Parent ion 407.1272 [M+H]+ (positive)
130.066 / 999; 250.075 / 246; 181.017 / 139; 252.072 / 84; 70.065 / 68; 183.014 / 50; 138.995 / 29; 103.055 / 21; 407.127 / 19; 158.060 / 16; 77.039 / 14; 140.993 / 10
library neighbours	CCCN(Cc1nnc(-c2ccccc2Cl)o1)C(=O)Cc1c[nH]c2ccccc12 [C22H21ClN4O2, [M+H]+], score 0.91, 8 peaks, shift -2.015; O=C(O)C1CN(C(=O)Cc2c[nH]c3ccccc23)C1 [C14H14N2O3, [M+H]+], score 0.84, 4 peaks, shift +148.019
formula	C22H19ClN4O2
fragments	250.075 C12H13ClN3O+; 181.017 C8H6ClN2O+; 130.066 C9H8N+; 70.065 C4H8N+
diagnostic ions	130.066 = indolylmethyl (quinolinium)
smiles	O=C(Cc1c[nH]c2ccccc12)N(Cc1nnc(-c2ccccc2Cl)o1)C1CC1
instrument	Bruker timsTOF Pro 2
collision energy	20/40/60 eV combined
ccs	192.7
